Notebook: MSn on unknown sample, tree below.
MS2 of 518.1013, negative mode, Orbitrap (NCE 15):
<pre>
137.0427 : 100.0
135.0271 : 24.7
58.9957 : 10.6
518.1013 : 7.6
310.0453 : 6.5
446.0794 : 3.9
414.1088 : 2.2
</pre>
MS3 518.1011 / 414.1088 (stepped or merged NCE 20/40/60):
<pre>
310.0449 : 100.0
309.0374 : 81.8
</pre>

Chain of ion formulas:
C29H25ClNO2S2-, minus C3H4O2S gives C26H21ClNS-
Question: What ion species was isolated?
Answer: [M-H]-
Question: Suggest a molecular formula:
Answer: C29H26ClNO2S2
Question: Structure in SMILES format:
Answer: O=C(O)CCSC(SCCc1ccccc1)c1ccc(C=Cc2ccnc3cc(Cl)ccc23)cc1
